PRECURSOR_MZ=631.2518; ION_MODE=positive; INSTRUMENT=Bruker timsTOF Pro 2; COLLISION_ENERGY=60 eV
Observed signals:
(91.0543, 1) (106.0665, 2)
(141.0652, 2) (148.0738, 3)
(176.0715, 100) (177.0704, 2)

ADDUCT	[2M+H]+
FORMULA	C16H17N3O4
SMILES	CC(NC(=O)NCc1ccco1)c1ccc2c(c1)NC(=O)CO2
NAME	3-[(furan-2-yl)methyl]-1-[1-(3-oxo-3,4-dihydro-2H-1,4-benzoxazin-6-yl)ethyl]urea
